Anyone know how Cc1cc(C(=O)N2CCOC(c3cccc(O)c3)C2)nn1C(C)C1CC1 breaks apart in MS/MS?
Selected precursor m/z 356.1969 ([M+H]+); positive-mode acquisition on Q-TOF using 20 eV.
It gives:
69.0708 (Intensität 4),
152.0823 (Intensität 10),
162.0918 (Intensität 7),
177.1028 (Intensität 22),
180.1022 (Intensität 10),
201.1035 (Intensität 2),
215.0823 (Intensität 14),
220.1449 (Intensität 7),
270.1237 (Intensität 3),
285.1622 (Intensität 2),
288.1350 (Intensität 100),
356.1976 (Intensität 46)
Ion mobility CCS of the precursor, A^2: 192.6
